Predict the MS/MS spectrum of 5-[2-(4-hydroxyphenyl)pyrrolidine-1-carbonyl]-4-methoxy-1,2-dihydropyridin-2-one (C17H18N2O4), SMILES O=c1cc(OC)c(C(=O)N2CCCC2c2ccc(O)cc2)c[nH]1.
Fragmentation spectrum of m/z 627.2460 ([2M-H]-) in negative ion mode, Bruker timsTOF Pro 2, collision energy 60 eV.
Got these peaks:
short (below 5%): 219.0776	162.0919	152.0226	136.0030	110.0243. medium (5-30%): 281.0938	188.0713	179.0468	167.0454	165.0303	153.0304	124.0400	94.0307. tall (above 30% of base peak): 313.1203.
